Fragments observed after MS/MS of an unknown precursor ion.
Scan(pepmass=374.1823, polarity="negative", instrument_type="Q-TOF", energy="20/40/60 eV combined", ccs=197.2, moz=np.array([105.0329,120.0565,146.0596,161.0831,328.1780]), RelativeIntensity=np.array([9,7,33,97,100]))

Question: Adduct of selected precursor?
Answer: [M+HCOO]-
Question: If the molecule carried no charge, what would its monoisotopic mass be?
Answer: 329.1852
Question: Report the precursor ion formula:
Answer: C18H24N5O4-
Question: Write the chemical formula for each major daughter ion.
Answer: 328.1780 C17H22N5O2-; 161.0831 C8H9N4-; 105.0329 C7H5O-
Question: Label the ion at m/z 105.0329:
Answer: C7H5O-
Question: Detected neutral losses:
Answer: CH2O2 (formic acid from the adduct) to 328.1780
Question: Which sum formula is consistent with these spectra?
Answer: C17H23N5O2
Question: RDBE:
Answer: 9
Question: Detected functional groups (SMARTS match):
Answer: urea, pyridine, pyrazole
Question: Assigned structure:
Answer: Cc1nn(C)c2ncc(NC(=O)NC3C4CCOC4C3(C)C)cc12
Question: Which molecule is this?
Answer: 1-{1,3-dimethyl-1H-pyrazolo[3,4-b]pyridin-5-yl}-3-{7,7-dimethyl-2-oxabicyclo[3.2.0]heptan-6-yl}urea
